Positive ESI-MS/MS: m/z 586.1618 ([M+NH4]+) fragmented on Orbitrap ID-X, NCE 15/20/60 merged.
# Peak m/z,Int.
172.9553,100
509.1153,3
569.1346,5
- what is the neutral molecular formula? C28H26Cl2N4O5
- Propose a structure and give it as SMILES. COC(=O)C(Cc1ccc(-n2c(=O)c3cc(N(C)C)ccc3n(C)c2=O)cc1)NC(=O)c1c(Cl)cccc1Cl
- Annotated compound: Carotegrast methyl
